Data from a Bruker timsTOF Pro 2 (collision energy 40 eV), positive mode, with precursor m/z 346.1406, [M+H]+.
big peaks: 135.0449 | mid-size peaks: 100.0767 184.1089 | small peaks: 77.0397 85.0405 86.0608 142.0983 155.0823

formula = C17H19N3O5
smiles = Cc1nnc(C2CN(C(=O)Cc3ccc4c(c3)OCO4)CC(C)O2)o1
